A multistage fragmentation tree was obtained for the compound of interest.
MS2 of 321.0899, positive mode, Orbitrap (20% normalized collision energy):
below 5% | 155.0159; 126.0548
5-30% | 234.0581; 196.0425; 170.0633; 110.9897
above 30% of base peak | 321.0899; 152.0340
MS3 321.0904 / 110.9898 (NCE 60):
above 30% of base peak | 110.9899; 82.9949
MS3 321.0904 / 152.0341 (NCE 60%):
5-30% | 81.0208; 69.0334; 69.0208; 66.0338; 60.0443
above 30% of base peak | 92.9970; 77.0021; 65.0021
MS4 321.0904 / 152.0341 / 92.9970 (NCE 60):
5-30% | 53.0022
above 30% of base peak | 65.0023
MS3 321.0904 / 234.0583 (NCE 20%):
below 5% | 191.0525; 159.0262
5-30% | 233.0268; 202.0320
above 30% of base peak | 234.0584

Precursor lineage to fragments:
C15H17N2O4S+, minus C10H14N2O3 gives C5H3OS+
C15H17N2O4S+, minus C8H11NOS gives C7H6NO3+, minus C2H5NO gives C5HO2+
ADDUCT: [M+H]+
FORMULA: C15H16N2O4S
SMILES: COc1cc(=O)[nH]cc1C(=O)N1CCOC(c2ccsc2)C1
